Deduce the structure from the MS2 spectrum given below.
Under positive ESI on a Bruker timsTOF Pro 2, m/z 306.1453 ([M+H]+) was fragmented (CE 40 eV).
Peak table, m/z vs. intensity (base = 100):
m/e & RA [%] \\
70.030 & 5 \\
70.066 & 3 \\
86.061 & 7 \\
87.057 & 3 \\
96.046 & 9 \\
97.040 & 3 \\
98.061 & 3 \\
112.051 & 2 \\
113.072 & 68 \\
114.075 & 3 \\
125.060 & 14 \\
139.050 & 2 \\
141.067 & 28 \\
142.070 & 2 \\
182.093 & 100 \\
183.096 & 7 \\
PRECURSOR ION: C15H20N3O4+
FRAGMENTS: 182.093 C8H12N3O2+, 141.067 C6H9N2O2+, 113.072 C5H9N2O+
FORMULA: C15H19N3O4
GROUPS: methoxy, urea, benzene ring
SMILES: c1(C)onc(C)c1NC(=O)NCCOc1cccc(OC)c1
